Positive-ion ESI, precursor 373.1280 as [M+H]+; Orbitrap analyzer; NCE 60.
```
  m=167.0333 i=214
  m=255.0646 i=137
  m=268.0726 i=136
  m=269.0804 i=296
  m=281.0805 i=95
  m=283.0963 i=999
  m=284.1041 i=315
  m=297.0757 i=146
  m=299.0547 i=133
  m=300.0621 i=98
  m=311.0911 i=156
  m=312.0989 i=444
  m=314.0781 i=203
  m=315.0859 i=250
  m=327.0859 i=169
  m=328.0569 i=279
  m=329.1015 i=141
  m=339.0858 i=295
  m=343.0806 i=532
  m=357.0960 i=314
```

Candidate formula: C20H20O7
Assign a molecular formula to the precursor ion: C20H21O7+
Key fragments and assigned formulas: 343.0806 C18H15O7+, 312.0989 C18H16O5+, 283.0963 C17H15O4+
Biosynthetic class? Shikimates and Phenylpropanoids / Flavonoids / Flavones
What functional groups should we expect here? methoxy; benzene ring
Inferred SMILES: COc1cc(OC)c2c(=O)cc(-c3cc(OC)c(OC)c(OC)c3)oc2c1
Give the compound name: 5,7,3',4',5'-Pentamethoxyflavone
